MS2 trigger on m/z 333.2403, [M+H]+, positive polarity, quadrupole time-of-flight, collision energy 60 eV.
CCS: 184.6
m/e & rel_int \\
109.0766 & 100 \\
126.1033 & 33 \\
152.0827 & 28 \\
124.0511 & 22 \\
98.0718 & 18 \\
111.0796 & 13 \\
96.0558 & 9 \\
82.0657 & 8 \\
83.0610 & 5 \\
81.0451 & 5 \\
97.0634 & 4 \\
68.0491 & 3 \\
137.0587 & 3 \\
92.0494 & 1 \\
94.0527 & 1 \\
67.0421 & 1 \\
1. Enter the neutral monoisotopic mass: 332.2325
2. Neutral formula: C17H28N6O
3. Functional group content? urea; pyrazole
4. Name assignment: 1-[1-(1-tert-butyl-3-methyl-1H-pyrazol-4-yl)ethyl]-3-(3-ethyl-1-methyl-1H-pyrazol-5-yl)urea
5. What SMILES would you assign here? CCc1cc(NC(=O)NC(C)c2cn(C(C)(C)C)nc2C)n(C)n1
